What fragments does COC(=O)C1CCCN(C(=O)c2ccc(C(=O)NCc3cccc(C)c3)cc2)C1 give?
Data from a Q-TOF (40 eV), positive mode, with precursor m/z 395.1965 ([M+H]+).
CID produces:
252.103 100 "C16H14NO2+"
105.034 22 "C7H5O+"
196.113 9 "C14H14N+"
224.107 6 "C15H14NO+"
181.089 3 "C13H11N+"
179.086 3
105.070 2 "C8H9+"
